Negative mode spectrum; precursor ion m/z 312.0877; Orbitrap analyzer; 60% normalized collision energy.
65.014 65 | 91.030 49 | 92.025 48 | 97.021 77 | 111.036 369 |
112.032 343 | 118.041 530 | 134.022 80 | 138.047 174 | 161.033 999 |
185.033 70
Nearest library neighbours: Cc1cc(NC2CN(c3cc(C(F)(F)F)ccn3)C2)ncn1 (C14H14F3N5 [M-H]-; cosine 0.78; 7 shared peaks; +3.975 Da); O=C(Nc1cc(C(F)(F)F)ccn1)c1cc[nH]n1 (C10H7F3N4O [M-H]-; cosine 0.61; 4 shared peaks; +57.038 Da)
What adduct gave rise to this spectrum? [M-H]-
What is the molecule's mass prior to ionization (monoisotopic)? 313.0951
Formula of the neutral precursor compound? C13H11F4N5
Deduced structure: Fc1cncnc1NC1CN(c2cc(C(F)(F)F)ccn2)C1
